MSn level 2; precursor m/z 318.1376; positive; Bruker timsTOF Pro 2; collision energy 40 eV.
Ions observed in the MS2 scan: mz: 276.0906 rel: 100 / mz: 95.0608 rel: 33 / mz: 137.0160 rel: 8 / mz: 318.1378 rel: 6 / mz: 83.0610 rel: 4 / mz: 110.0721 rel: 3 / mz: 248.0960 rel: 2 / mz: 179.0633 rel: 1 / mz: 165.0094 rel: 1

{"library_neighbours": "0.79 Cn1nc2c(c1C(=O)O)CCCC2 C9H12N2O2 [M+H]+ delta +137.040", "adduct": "[M+H]+", "candidate_formulas": "C15H25ClNO2P (-2.6 ppm), C17H20ClN3O (+2.6 ppm), C12H20FN5O2S (-5.8 ppm), C20H16FN3 (-7.9 ppm); 41 CHNOPSFCl formulas within 10 ppm", "formula": "C17H20ClN3O", "precursor_ion": "C17H21ClN3O+", "fragments": "276.0906 C14H15ClN3O+; 137.0160 C8H6Cl+; 110.0721 C5H8N3+; 95.0608 C5H7N2+; 83.0610 C4H7N2+", "smiles": "CC1CC(C(=O)NCc2cncn2C)(c2cccc(Cl)c2)C1"}
